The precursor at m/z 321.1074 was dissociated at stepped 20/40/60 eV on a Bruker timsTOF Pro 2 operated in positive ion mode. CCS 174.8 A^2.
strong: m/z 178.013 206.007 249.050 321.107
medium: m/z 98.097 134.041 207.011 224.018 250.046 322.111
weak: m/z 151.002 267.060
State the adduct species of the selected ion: [M+H]+
Exact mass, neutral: 320.0995
Which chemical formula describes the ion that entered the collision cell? C16H18FN2O2S+
Give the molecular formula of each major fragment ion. 267.060 C12H12FN2O2S+; 249.050 C12H10FN2OS+; 206.007 C10H5FNOS+; 178.013 C9H5FNS+; 98.097 C6H12N+
The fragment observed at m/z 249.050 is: C12H10FN2OS+
Loss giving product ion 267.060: C4H6
Elemental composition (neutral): C16H17FN2O2S
Ring/double-bond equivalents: 9
What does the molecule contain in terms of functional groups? amide, benzene ring, morpholine, thiazole, aryl fluoride
Annotation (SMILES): CCC1CN(C(=O)c2csc(-c3ccc(F)cc3)n2)CCO1
